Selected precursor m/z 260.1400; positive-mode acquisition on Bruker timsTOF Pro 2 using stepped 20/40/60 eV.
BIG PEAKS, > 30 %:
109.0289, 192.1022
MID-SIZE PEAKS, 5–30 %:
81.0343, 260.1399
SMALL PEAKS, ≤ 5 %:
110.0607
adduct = [M+H]+
formula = C14H17N3O2
smiles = Cc1cc(C(=O)N2CCC(n3cccn3)CC2)co1
